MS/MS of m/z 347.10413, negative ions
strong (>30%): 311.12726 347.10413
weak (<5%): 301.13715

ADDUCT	[M+Cl]-
NEUTRAL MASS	312.1335
FORMULA	C15H16N6O2
NEUTRAL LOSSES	ClH (hydrogen chloride) to 311.12726
SMILES	Cc1nccn1-c1cc(NCCNC(=O)c2ccco2)ncn1
INSTRUMENT	Orbitrap ID-X
COLLISION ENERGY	NCE 15%
